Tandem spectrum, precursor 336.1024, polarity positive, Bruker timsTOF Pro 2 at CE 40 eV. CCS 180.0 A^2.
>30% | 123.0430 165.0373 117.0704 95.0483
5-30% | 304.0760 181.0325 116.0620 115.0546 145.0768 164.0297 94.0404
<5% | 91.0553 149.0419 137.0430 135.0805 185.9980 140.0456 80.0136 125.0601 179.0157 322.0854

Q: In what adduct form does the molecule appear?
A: [M+H]+
Q: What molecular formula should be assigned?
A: C15H17N3O4S
Q: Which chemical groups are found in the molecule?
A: ester, methoxy, aniline nitrogen, sulfonamide, benzene ring, pyrazole
Q: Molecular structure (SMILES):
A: COC(=O)c1cc(NS(=O)(=O)c2ccc3c(c2)CCC3)n(C)n1
